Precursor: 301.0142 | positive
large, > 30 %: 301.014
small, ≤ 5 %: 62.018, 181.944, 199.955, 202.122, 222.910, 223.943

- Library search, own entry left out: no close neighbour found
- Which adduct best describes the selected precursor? [M+H]+
- Candidate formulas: C12H10Cl2N2O3 (+0.3 ppm), C9H6F2N6S2 (+1.9 ppm), C6H11ClF2O9 (+3.2 ppm), C16H9FOS2 (-3.2 ppm); 39 CHNOPSFCl formulas within 5 ppm
- Which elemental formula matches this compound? C12H10Cl2N2O3
- IHD? 8
- Compound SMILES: Cn1c(Oc2ccc(Cl)c(Cl)c2)cc(=O)n(C)c1=O
- Instrument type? Orbitrap ID-X
- CE: 20% (normalized)
